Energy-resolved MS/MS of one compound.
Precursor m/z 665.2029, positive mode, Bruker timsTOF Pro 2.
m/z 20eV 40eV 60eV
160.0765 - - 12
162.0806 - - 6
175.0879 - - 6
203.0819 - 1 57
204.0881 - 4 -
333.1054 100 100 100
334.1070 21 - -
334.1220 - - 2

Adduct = [2M+H]+
Fragments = 203.0819 C11H11N2O2+
Formula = C17H14F2N2O3
Smiles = O=C(COc1cc(F)ccc1F)Nc1ccc2c(c1)CCC(=O)N2
